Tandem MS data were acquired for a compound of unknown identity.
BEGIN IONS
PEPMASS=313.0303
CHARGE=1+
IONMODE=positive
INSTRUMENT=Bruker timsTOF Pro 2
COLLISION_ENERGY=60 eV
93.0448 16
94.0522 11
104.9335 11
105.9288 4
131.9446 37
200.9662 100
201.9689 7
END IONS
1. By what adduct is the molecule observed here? [M+H]+
2. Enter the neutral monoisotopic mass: 312.0222
3. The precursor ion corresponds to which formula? C11H14BrN4O2+
4. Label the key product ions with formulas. 200.9662 C6H6BrN2O+; 94.0522 C5H6N2+; 93.0448 C5H5N2+
5. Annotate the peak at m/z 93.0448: C5H5N2+
6. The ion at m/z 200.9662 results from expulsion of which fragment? C5H8N2O
7. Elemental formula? C11H13BrN4O2
8. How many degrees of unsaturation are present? 7
9. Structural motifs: amide, pyrazole, aryl bromide
10. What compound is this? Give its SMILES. C(=O)(Nc1ncc(CC)o1)c1nn(C)c(C)c1Br
